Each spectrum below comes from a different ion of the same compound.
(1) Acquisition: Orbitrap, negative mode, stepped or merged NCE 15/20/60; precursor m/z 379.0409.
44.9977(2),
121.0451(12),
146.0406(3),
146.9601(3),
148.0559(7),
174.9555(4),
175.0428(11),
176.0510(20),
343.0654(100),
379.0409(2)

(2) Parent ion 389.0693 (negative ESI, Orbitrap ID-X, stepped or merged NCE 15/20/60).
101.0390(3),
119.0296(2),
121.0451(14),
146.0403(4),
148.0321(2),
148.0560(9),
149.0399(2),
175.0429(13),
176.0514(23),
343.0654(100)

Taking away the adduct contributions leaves 344.0715 from 379.0409 as [M+Cl]-; 344.0711 from 389.0693 as [M+HCOO]-.
Formula	C18H14ClFN2O2
Fragments	from the [M+Cl]- precursor, 343.0654 C18H13ClFN2O2-, 148.0559 C9H7FN-, 146.0406 C9H5FN-
Smiles	Cc1c(Cl)cccc1NC(=O)Cc1cc(-c2ccc(F)cc2)on1
